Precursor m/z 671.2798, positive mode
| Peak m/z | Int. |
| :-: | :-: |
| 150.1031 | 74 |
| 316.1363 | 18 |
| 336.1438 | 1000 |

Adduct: [2M+H]+
Formula: C16H16F3N5
Fragments: 336.1438 C16H17F3N5+, 150.1031 C8H12N3+
Smiles: N#Cc1cc(NCc2nnc3n2CCCCC3)ccc1C(F)(F)F
Instrument: Bruker timsTOF Pro 2
Collision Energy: 40 eV
Ccs: 236.1
